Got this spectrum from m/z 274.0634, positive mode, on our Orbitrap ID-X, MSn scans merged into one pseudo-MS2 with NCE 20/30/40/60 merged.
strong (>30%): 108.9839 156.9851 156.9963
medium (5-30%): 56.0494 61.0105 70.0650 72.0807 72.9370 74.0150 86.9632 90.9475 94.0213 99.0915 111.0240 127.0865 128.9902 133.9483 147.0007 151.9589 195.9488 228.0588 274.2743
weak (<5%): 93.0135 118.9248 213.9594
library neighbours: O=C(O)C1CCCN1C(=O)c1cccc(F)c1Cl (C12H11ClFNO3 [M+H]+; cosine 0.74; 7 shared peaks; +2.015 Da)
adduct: [M+H]+
neutral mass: 273.0568
formula: C12H13ClFNO3
fragments: 156.9851 C7H3ClFO+, 108.9839 C6H2Cl+, 72.0807 C4H10N+
rdbe: 6
name: 2-[1-(4-chloro-3-fluorophenyl)-N-methylformamido]butanoic acid
smiles: CCC(C(=O)O)N(C)C(=O)c1ccc(Cl)c(F)c1
